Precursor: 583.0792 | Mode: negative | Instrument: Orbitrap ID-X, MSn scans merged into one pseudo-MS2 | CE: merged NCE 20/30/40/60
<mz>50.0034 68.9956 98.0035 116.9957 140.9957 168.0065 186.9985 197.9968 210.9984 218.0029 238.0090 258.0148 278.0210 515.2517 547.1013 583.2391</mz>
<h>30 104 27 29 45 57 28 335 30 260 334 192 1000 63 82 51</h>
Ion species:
[M+Cl]-
Major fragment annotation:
547.1013 C23H15F8N4O3-, 68.9956 CF3-
Anyone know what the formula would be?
C23H16F8N4O3
What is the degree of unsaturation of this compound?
14
Enter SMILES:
CNC(=O)c1cc(Oc2ccc(NC(=O)Nc3cc(C(F)(C(F)(F)F)C(F)(F)F)ccc3F)cc2)ccn1
What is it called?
APS6-45
